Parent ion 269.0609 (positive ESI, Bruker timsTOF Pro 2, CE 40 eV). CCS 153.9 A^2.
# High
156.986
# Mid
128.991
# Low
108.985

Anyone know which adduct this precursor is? [M+H]+
Theoretical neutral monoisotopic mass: 268.0527
Molecular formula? C11H10ClFN4O
Connectivity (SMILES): Cc1nc(NC(=O)c2c(F)cccc2Cl)n(C)n1
